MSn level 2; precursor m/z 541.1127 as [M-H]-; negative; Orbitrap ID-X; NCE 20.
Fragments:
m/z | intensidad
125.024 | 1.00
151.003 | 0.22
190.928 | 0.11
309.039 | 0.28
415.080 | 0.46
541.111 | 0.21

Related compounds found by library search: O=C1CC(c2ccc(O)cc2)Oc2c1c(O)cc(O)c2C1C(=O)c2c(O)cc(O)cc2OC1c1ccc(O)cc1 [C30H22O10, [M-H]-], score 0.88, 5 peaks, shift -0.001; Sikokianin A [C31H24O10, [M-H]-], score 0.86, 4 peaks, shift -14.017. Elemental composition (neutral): C30H22O10. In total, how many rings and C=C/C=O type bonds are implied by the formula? 20. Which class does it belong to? Phenylpropanoids and polyketides > Flavonoids > Biflavonoids and polyflavonoids. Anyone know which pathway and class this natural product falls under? Shikimates and Phenylpropanoids > Flavonoids. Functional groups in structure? ketone, phenol, benzene ring. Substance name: Chamaejasmine. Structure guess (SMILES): c1(O)cc(O)c2c(c1)OC(c1ccc(O)cc1)C(C1C(=O)c3c(O)cc(O)cc3OC1c1ccc(O)cc1)C2=O. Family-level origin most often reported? Thymelaeaceae.
